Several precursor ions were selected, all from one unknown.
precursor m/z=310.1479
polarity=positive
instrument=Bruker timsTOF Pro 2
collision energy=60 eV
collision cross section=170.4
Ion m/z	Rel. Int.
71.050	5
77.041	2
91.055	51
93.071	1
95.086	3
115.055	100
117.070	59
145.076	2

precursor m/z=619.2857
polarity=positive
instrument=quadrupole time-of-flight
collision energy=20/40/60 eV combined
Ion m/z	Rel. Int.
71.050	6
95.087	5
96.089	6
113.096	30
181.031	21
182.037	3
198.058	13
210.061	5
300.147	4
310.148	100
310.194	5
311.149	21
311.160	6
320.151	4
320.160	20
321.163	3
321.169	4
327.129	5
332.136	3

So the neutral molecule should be 309.1406 from 310.1479 as [M+H]+, 309.1392 from 619.2857 as [2M+H]+.
Molecular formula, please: C16H23NO3S
Fragmentation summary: from the [M+H]+ precursor, 117.070 C9H9+, 115.055 C9H7+, 95.086 C7H11+, 91.055 C7H7+, 71.050 C4H7O+
Annotation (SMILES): CC(NS(=O)(=O)c1ccc2c(c1)CCC2)C1CCCOC1
